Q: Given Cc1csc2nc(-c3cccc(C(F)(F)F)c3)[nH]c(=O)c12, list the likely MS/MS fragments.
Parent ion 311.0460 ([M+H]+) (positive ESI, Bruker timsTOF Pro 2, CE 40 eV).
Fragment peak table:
ProductMz I Annotation
140.017 100
172.037 100
311.047 70 C14H10F3N2OS+
293.036 26 C14H8F3N2S+
112.022 25
145.026 8 C7H4F3+
173.021 6
268.041 6
